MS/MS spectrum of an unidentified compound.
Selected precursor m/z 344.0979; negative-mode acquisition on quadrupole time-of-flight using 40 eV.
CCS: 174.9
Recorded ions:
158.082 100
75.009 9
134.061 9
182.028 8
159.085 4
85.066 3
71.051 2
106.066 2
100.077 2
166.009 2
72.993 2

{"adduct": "[M-H]-", "formula": "C15H20FNO5S", "groups": "carboxylic acid, sulfonamide, benzene ring, piperidine, aryl fluoride", "smiles": "Cc1ccc(CS(=O)(=O)N2CCC(OCC(=O)O)CC2)c(F)c1"}
